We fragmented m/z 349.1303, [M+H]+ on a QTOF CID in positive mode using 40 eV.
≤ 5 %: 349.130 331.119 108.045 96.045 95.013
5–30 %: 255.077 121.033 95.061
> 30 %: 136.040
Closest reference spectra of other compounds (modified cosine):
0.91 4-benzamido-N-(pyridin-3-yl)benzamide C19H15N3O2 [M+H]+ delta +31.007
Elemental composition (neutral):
C19H16N4O3
Assign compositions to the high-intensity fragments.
255.077 C14H11N2O3+; 136.040 C7H6NO2+; 108.045 C6H6NO+; 96.045 C5H6NO+; 95.061 C5H7N2+
What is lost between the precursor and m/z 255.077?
C5H6N2
Structure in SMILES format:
COc1ccc(C(=O)Nc2ccc(C(=O)Nc3cccnc3)cc2)cn1
Name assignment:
6-methoxy-N-{4-[(pyridin-3-yl)carbamoyl]phenyl}pyridine-3-carboxamide
